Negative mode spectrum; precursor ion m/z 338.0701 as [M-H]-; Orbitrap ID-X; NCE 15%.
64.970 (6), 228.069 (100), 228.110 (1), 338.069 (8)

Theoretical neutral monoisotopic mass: 339.0777
Possible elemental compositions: C13H19F2NO3S2 (-0.2 ppm), C15H17NO6S (-0.8 ppm), C9H18N5O5PS (+2.2 ppm), C15H15ClFN3O3 (-3.6 ppm), C11H11ClFN9O (+4.3 ppm); 41 CHNOPSFCl formulas within 5 ppm
Which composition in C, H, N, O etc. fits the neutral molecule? C15H17NO6S
What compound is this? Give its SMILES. CCN(Cc1ccc(OC)cc1)S(=O)(=O)c1cc(C(=O)O)co1
